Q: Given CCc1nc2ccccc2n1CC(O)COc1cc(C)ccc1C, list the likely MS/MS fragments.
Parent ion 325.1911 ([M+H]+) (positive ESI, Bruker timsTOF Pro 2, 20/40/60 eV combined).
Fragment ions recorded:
325.193 <100>; 187.124 <7>; 175.087 <10>; 159.092 <37>; 157.077 <4>; 147.092 <14>; 146.084 <12>; 145.077 <20>; 132.069 <5>; 131.061 <3>; 105.070 <3>
CCS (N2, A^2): 181.0
